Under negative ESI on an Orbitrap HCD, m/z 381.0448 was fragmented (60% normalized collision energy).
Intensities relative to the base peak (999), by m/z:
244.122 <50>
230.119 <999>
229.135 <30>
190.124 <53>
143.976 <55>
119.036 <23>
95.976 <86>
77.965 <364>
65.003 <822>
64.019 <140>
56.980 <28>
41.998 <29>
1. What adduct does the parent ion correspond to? [M+Cl]-
2. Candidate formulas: C14H19ClN2O4S (0.0 ppm), C13H16F5O3P (-0.9 ppm), C16H10N8S (+1.4 ppm); 57 CHNOPSFCl formulas within 5 ppm
3. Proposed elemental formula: C14H19ClN2O4S
4. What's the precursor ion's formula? C14H19Cl2N2O4S-
5. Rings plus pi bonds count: 6
6. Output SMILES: CC(NC(=O)c1cc(S(N)(=O)=O)c(Cl)o1)C1CC2CCC1C2
7. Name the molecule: N-(1-{bicyclo[2.2.1]heptan-2-yl}ethyl)-5-chloro-4-sulfamoylfuran-2-carboxamide
